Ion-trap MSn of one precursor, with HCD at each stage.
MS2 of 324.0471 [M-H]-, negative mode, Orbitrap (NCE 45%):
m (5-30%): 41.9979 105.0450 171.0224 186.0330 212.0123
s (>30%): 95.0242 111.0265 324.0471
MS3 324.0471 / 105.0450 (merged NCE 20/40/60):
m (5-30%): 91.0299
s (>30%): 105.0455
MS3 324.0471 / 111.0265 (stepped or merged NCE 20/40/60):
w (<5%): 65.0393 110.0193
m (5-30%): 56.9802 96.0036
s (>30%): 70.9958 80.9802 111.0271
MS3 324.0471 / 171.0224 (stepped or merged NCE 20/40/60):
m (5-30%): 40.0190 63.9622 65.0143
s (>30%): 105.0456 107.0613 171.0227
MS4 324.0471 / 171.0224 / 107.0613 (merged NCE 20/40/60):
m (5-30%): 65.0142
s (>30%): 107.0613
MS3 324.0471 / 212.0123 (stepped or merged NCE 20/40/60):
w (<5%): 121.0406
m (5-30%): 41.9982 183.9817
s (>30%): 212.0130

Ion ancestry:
C13H14N3O3S2-, minus C7H9NO3S2 gives C6H5N2-
C13H14N3O3S2-, minus C7H7N3O3S gives C6H7S-
C13H14N3O3S2-, minus C7H7NOS gives C6H7N2O2S-, minus O2S gives C6H7N2-
C13H14N3O3S2-, minus C6H8S gives C7H6N3O3S-
Neutral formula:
C13H15N3O3S2
Any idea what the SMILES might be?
Cc1scc(C(=O)NS(=O)(=O)c2cnc3n2CCC3)c1C
